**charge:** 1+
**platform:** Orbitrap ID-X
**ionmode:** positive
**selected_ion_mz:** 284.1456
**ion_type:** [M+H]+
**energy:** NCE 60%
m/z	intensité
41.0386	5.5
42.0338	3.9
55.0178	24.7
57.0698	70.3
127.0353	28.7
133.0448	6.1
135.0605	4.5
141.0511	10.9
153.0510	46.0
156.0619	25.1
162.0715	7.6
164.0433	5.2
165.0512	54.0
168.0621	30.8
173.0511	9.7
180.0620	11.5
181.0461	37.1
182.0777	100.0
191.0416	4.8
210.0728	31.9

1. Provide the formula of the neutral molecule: C15H19F2NO2
2. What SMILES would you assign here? C1C(C(=O)O)C(c2ccc(F)cc2F)CN1C(C)(C)C
